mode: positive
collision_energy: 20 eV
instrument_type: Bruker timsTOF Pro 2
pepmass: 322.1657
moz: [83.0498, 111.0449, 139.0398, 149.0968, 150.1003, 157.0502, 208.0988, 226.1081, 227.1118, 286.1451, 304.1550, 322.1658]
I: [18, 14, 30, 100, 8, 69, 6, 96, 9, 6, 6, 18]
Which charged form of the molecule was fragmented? [M+H]+
Molecular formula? C17H23NO5
Translate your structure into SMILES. CCc1ccc(C2CCCN2C(=O)C2=CC(O)C(O)C(O)C2)o1
Proposed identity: (1R,2S,3R)-5-[2-(5-ethylfuran-2-yl)pyrrolidine-1-carbonyl]cyclohex-4-ene-1,2,3-triol
